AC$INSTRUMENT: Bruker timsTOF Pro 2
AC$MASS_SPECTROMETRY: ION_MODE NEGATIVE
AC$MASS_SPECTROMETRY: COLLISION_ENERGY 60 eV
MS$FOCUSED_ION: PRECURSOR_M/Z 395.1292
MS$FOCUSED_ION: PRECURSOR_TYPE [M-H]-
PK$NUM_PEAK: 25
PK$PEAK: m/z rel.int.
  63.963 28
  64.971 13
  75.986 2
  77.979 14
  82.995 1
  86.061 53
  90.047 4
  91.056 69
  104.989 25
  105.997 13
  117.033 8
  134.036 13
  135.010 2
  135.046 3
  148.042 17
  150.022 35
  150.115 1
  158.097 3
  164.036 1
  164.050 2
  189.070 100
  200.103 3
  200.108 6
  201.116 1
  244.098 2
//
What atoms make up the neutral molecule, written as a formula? C18H24N2O6S
Which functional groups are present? carboxylic acid; amide; sulfonamide; benzene ring; piperidine; morpholine
Structure, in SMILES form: C(=O)(Cc1ccc(C(=O)O)cc1)N1CCCC(S(=O)(=O)N2CCOCC2)C1
